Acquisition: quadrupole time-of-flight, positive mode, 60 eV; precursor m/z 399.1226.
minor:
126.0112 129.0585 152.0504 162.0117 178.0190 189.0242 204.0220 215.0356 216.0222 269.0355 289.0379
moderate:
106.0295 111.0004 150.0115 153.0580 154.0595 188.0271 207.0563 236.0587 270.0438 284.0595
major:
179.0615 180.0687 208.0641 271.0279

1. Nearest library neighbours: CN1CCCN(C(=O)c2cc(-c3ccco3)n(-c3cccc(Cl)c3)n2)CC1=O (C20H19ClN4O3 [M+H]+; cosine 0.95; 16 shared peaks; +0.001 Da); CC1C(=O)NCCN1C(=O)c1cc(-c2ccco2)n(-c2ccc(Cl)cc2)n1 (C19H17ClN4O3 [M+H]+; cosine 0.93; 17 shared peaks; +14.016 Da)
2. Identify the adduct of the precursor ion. [M+H]+
3. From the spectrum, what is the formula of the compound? C20H19ClN4O3
4. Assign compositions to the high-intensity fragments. 284.0595 C15H11ClN3O+; 271.0279 C14H8ClN2O2+; 270.0438 C14H9ClN3O+; 180.0687 C12H8N2+; 106.0295 C6H4NO+
5. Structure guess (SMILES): CN1CCCN(C(=O)c2cc(-c3ccco3)n(-c3ccc(Cl)cc3)n2)CC1=O
